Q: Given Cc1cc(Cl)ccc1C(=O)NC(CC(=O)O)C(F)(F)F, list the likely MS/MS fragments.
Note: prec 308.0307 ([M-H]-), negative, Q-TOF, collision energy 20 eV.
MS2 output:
139.001 (132), 168.022 (999), 204.022 (59), 224.028 (154), 244.035 (942), 264.041 (31), 308.031 (649)
